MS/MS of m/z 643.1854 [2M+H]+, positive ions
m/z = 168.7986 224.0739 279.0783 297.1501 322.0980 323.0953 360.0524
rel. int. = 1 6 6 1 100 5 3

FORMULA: C13H15N5O3S
INSTRUMENT: Bruker timsTOF Pro 2
COLLISION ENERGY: 20 eV
CCS: 278.8
